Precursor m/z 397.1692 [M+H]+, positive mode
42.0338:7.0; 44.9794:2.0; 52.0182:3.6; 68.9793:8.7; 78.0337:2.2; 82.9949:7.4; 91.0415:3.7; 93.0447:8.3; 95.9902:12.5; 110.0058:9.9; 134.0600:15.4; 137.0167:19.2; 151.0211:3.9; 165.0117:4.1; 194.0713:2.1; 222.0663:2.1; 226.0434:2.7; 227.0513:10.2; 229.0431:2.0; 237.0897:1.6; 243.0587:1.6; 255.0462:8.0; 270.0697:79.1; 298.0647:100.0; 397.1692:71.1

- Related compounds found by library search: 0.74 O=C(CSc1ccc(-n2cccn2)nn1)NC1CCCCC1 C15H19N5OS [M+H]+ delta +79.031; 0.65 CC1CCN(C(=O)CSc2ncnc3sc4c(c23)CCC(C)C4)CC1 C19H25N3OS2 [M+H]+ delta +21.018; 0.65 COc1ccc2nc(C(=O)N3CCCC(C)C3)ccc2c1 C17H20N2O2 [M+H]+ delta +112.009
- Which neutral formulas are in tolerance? C21H24N4O2S (-0.2 ppm), C17H29FO7S (+0.3 ppm), C13H28F3N2O6P (-4.5 ppm); 61 CHNOPSFCl formulas within 5 ppm
- what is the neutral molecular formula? C21H24N4O2S
- Give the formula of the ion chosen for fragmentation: C21H25N4O2S+
- Main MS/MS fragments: 298.0647 C15H12N3O2S+; 270.0697 C14H12N3OS+; 91.0415 C6H5N+; 52.0182 C3H2N+; 42.0338 C2H4N+
- Molecular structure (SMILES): COc1ccc(-c2nc(C)c3c(N)c(C(=O)NC4CCCCC4)sc3n2)cc1
- Instrument: Orbitrap ID-X, MSn scans merged into one pseudo-MS2
- CE: merged NCE 20/40/45/60
